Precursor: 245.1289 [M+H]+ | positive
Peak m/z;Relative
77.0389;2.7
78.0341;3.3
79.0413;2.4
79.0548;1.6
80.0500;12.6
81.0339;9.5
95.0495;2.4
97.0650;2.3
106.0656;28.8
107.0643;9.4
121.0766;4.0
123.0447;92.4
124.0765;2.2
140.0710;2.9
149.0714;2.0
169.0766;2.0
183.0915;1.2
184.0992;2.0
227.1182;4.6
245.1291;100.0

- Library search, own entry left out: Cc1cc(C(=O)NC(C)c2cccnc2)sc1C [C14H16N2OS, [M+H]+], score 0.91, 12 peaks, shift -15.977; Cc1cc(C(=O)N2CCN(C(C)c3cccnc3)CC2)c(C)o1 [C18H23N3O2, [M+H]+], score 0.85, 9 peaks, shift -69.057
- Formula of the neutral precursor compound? C14H16N2O2
- Looking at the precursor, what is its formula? C14H17N2O2+
- What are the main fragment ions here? 227.1182 C14H15N2O+; 123.0447 C7H7O2+; 106.0656 C7H8N+; 81.0339 C5H5O+; 80.0500 C5H6N+
- Substructure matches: amide; pyridine; furan
- Structure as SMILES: Cc1cc(C(=O)NC(C)c2cccnc2)c(C)o1
- Identify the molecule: 2,5-dimethyl-N-[1-(pyridin-3-yl)ethyl]furan-3-carboxamide
- MS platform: Bruker timsTOF Pro 2
- CE: stepped 20/40/60 eV
- CCS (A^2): 163.6
